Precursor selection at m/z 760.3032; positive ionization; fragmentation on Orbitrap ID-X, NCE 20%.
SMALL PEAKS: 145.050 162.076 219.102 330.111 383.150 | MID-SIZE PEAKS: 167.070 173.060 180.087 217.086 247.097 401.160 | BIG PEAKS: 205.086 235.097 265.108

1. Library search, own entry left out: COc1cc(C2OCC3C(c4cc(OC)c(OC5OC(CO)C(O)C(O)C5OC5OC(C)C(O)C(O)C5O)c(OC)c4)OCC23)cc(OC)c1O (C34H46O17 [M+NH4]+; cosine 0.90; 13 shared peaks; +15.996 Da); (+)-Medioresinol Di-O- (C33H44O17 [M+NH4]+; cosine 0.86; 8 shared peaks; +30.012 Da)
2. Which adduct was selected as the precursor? [M+NH4]+
3. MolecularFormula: C34H46O18
4. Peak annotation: 265.108 C14H17O5+; 235.097 C13H15O4+; 205.086 C12H13O3+
5. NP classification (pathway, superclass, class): Shikimates and Phenylpropanoids > Lignans
6. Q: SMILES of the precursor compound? COc1cc(C2OCC3C(c4cc(OC)c(OC5OC(CO)C(O)C(O)C5O)c(OC)c4)OCC23)cc(OC)c1OC1OC(CO)C(O)C(O)C1O
7. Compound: Liriodendrin
8. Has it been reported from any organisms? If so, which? Eleutherococcus senticosus, Viscum album, Kalopanax septemlobus, Sargentodoxa cuneata and others
